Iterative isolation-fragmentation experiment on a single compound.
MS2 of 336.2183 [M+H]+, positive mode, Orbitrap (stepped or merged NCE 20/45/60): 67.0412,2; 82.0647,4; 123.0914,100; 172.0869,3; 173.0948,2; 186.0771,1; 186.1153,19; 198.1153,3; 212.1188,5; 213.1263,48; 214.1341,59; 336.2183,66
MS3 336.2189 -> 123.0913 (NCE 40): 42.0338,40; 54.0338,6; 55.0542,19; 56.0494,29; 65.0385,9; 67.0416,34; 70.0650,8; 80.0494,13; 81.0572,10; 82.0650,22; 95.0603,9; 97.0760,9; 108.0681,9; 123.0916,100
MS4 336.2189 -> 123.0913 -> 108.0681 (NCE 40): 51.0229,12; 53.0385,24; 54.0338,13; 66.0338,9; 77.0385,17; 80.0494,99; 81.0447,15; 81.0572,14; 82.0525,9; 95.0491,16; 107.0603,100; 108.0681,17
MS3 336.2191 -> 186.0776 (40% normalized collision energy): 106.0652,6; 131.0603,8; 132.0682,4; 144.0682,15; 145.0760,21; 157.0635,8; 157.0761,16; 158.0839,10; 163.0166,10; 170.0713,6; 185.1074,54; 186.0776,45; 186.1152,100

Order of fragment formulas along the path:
C20H26N5+ -(C13H15N3)-> C7H11N2+ -(CH3)-> C6H8N2+
1. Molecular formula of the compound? C20H25N5
2. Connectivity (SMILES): Cc1cc(C(C)Nc2ccc(-c3cn4c(n3)CCCC4)cc2)nn1C
